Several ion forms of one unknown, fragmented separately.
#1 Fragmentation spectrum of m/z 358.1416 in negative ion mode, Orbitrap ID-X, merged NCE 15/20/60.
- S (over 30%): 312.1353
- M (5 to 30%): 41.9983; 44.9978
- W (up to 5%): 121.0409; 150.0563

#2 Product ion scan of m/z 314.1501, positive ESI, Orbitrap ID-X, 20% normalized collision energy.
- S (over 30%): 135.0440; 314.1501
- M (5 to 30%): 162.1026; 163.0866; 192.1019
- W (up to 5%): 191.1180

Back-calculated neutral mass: 313.1434 from 358.1416 as [M+HCOO]-, 313.1428 from 314.1501 as [M+H]+.
1. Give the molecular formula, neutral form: C17H19N3O3
2. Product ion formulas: from the [M+HCOO]- precursor, 312.1353 C17H18N3O3-, 150.0563 C8H8NO2-, 121.0409 C6H5N2O-, 41.9983 CNO-
3. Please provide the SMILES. COc1cccc(C(=O)NCCCNC(=O)c2ccncc2)c1
